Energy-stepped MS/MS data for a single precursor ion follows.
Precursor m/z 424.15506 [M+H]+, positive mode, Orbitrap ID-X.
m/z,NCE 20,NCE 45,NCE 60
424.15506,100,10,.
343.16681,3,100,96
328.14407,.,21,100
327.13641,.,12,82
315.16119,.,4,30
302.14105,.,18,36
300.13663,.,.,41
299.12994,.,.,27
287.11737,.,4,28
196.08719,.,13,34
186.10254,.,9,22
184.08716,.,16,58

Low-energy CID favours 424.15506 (C20H22N7O2S+), whereas high-energy CID favours 328.14407 (C19H16N6+).
Fragments: 343.16681 C20H19N6+, 328.14407 C19H16N6+, 327.13641 C19H15N6+, 196.08719 C12H10N3+, 186.10254 C11H12N3+, 184.08716 C11H10N3+
Formula: C20H21N7O2S
Name: VEGFR-2-IN-6
Smiles: Cc1ccc(Nc2nccc(N(C)c3ccc4c(C)[nH]nc4c3)n2)cc1S(N)(=O)=O
